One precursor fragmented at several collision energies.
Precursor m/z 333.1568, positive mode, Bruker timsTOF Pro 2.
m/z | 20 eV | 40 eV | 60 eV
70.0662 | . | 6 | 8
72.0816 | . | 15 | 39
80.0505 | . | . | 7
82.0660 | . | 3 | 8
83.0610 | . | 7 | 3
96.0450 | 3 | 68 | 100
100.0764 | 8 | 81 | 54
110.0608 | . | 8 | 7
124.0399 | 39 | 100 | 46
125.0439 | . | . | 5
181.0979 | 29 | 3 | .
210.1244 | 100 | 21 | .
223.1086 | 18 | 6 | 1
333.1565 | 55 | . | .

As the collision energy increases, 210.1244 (C10H16N3O2+) gives way to 96.0450 (C5H6NO+) as the dominant ion.
{"adduct": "[M+H]+", "formula": "C16H20N4O4", "smiles": "Cc1cc(CC(=O)N2CC(C)OC(c3nc(C4CC4)no3)C2)no1"}
